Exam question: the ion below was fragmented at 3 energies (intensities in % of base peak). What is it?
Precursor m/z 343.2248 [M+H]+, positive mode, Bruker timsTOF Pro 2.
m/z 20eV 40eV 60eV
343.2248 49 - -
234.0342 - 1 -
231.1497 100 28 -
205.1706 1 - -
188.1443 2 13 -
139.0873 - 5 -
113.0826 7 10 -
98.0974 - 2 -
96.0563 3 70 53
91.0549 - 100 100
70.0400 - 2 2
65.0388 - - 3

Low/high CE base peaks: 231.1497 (C14H19N2O+) / 91.0549 (C7H7+).
Main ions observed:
231.1497 C14H19N2O+, 188.1443 C13H18N+, 113.0826 C4H9N4+, 96.0563 C4H6N3+, 91.0549 C7H7+
Chemical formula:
C18H26N6O
Structure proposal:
CC(NC(=O)NCC1CCN(Cc2ccccc2)CC1)c1nc[nH]n1
